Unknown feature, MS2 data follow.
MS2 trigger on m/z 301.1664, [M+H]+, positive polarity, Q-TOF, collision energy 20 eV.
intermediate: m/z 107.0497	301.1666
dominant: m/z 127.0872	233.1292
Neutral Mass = 300.1586
Precursor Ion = C16H21N4O2+
Formula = C16H20N4O2
Rdbe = 9
Groups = phenol; urea; benzene ring; imidazole
Smiles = O=C(NCCn1ccnc1)N(Cc1ccc(O)cc1)C1CC1
